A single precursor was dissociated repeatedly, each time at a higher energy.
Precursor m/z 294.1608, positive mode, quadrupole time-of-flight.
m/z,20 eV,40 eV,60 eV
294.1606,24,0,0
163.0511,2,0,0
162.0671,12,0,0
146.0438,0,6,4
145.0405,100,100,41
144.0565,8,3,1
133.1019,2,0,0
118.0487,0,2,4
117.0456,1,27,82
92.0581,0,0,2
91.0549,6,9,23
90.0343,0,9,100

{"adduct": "[M+H]+", "formula": "C18H19N3O", "smiles": "CCC(Cc1ccccc1)NC(=O)c1cccc2cn[nH]c12"}
